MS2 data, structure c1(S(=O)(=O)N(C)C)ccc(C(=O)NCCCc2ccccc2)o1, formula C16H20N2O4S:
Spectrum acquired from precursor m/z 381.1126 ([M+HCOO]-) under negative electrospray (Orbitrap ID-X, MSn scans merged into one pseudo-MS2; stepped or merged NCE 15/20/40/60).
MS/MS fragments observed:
dominant (30-100%): m/z 44.9978	174.0229 [C6H8NO3S-]	335.1073 [C16H19N2O4S-]
intermediate (5-30%): m/z 66.0110 [C4H2O-]	110.0610 [C6H8NO-]	158.9994 [C5H5NO3S-]
minor (0-5%): m/z 65.0028 [C4HO-]	142.0510
